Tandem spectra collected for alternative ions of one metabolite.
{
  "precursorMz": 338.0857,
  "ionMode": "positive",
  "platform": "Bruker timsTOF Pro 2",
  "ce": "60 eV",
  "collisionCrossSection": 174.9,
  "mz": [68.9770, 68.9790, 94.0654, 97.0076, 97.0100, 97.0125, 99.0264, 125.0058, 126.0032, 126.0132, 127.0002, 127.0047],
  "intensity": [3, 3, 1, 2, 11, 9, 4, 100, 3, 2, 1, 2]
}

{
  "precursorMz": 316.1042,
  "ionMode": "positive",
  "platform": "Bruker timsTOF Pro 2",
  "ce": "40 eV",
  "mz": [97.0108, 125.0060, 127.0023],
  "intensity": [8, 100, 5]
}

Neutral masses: 315.0965 from 338.0857 as [M+Na]+; 315.0969 from 316.1042 as [M+H]+.
Formula: C14H21NO3S2
Fragments: from the [M+H]+ precursor, 125.0060 C6H5OS+; 97.0108 C5H5S+
Smiles: Cc1cscc1C(=O)N(C)C1CCCCC1S(C)(=O)=O
